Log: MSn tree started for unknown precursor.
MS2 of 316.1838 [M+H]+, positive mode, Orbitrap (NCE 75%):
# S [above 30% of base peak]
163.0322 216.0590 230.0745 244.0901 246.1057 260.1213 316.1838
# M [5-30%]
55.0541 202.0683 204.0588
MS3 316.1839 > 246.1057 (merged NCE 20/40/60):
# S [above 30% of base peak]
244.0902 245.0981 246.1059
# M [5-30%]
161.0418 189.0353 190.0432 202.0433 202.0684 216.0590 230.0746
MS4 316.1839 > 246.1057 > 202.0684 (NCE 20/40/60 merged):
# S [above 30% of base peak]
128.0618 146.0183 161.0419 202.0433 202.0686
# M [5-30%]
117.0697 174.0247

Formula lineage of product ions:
C18H26N3S+ -(C5H10)-> C13H16N3S+ -(CH4N2)-> C12H12NS+
Formula: C18H25N3S
Top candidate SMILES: C1(C)CCN(c2ncnc3sc4c(c23)CCC(CC)C4)CC1
